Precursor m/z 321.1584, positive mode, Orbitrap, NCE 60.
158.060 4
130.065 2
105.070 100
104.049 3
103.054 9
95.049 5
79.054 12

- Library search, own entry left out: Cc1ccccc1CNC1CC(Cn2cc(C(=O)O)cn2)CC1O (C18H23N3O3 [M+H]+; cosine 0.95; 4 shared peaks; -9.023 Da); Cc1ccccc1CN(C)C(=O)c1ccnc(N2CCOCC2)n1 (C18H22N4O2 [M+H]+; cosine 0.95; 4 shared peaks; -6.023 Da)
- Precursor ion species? [M+H]+
- Monoisotopic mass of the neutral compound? 320.1525
- Which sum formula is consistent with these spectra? C20H20N2O2
- Assign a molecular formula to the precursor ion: C20H21N2O2+
- Key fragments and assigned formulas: 158.060 C10H8NO+; 105.070 C8H9+; 103.054 C8H7+; 79.054 C6H7+
- Compound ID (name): N-[(2-METHYLPHENYL)METHYL]-3-(3-PHENYL-1,2-OXAZOL-4-YL)PROPANAMIDE
- Elucidated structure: Cc1ccccc1CNC(=O)CCc1conc1-c1ccccc1
